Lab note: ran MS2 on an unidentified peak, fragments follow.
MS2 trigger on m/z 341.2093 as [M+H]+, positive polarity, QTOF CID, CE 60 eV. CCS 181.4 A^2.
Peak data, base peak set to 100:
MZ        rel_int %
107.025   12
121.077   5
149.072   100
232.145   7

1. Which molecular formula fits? C18H24N6O
2. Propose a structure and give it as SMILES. O=C(c1cn2c(n1)CCCC2)N1CCCC1Cn1cc(C2CC2)nn1
